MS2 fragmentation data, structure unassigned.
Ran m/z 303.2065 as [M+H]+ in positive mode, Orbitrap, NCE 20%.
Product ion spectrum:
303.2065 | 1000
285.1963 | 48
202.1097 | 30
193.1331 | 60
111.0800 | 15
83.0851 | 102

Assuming [M+H]+, subtracting the adduct gives 303.2065 - 1.0073 = 302.1992 Da for the neutral.
Neutral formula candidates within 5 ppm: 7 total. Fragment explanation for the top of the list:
C18H26N2O2 -0.7 ppm, 100%
C13H27ClN6 +2.2 ppm, 76%
C11H23FN8O +4.4 ppm, 81%
The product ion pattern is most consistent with C18H26N2O2 (mass error -0.7 ppm, RDBE 7).
Breaking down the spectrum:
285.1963 C18H25N2O+, loss of water (H2O)
202.1097 C12H14N2O+, loss of C6H13O
193.1331 C11H17N2O+, loss of C7H10O
83.0851 C6H11+, loss of C12H16N2O2
For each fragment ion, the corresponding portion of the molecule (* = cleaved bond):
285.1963 *CCN(CC*)c1ccc(C)cc1NC(=O)C1CCCCC1
193.1331 *Nc1cc(C)ccc1N1CCOCC1
83.0851 *C1CCCCC1
This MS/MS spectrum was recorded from Cc1ccc(N2CCOCC2)c(NC(=O)C2CCCCC2)c1, which has the formula C18H26N2O2.
